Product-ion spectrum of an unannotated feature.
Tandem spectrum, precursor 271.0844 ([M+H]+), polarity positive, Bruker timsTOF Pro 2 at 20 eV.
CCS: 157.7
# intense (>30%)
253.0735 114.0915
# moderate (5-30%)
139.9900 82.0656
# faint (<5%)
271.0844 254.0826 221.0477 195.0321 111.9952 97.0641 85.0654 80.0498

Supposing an [M+H]+ ion, M works out to 271.0844 - 1.0073 = 270.0771 Da.
Accurate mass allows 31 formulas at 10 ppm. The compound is C12H15ClN2O3 (0.0 ppm, 6 rings plus double bonds).
Key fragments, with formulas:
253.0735 C12H14ClN2O2+, loss of water (H2O)
221.0477 C11H10ClN2O+, loss of CH6O2
139.9900 C6H3ClNO+, loss of C6H13NO2
114.0915 C6H12NO+, loss of C6H4ClNO2
111.9952 C5H3ClN+, loss of C7H13NO3
82.0656 C5H8N+, loss of C7H8ClNO3
Suggested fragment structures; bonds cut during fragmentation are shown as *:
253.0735 *CC1CC(OC)CN1C(=O)c1ccc(Cl)cn1
221.0477 *CC1CC(*)CN1C(=O)c1ccc(Cl)cn1
139.9900 *C(=O)c1ccc(Cl)cn1
114.0915 *CC1CC(OC)CN1*
Hence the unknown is COC1CC(CO)N(C(=O)c2ccc(Cl)cn2)C1, corresponding to C12H15ClN2O3.
